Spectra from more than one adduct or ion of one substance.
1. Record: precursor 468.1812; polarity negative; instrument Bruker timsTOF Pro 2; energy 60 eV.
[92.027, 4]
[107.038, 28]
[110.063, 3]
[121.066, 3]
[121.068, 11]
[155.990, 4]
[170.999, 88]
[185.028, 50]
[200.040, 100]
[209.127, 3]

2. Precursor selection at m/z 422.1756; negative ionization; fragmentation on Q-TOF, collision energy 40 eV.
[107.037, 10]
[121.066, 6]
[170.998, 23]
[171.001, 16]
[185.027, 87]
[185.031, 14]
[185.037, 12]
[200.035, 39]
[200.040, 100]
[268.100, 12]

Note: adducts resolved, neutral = 423.1830 from 468.1812 as [M+HCOO]-, 423.1829 from 422.1756 as [M-H]-.
- what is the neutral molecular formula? C20H29N3O5S
- MS2 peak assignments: from the [M+HCOO]- precursor, 200.040 C8H10NO3S-, 185.028 C8H9O3S-, 121.066 C8H9O-, 110.063 C6H8NO-, 107.038 C6H5NO-
- Assigned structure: CCOc1ccc(S(=O)(=O)N2CCC(C(=O)NC3C(=O)NCCC3C)CC2)cc1
